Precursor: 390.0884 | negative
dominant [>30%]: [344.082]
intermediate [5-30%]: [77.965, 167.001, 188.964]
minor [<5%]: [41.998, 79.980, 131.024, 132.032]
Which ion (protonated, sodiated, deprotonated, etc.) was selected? [M+HCOO]-. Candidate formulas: C20H12FN3O2 (-3.4 ppm), C14H20ClN3O3S (-3.5 ppm), C16H8FN9 (+4.4 ppm); 44 CHNOPSFCl formulas within 5 ppm. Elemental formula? C14H20ClN3O3S. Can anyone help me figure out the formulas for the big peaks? 344.082 C14H19ClN3O3S-; 131.024 C7H3N2O-; 77.965 NO2S-; 41.998 CNO-. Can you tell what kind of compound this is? Benzene and substituted derivatives / Benzenesulfonamides. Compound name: clopamide. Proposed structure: CC1CCCC(C)N1NC(=O)c1ccc(Cl)c(S(N)(=O)=O)c1. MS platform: Orbitrap ID-X, MSn scans merged into one pseudo-MS2. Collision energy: NCE 15/20/40/60 merged.
